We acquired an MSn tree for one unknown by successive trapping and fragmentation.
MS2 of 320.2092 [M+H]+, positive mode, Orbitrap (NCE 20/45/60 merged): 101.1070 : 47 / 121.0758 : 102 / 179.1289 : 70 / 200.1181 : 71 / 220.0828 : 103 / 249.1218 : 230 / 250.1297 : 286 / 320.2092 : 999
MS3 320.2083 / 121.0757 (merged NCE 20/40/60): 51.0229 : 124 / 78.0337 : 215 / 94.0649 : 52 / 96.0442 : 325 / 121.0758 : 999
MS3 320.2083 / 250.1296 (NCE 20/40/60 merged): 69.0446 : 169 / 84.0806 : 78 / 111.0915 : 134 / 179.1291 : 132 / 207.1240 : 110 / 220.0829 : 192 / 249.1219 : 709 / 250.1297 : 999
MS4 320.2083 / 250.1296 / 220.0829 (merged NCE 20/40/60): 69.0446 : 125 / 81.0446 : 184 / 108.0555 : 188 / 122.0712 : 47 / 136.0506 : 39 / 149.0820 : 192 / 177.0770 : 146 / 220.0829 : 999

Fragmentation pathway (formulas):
C16H26N5O2+, minus C5H10 gives C11H16N5O2+, minus C2H6 gives C9H10N5O2+
- Top-ranked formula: C16H25N5O2
- Structure, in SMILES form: CCCCCn1c(N2CCCCC2)nc2c1c(=O)[nH]c(=O)n2C
- Identified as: 3-methyl-7-pentyl-8-piperidin-1-ylpurine-2,6-dione
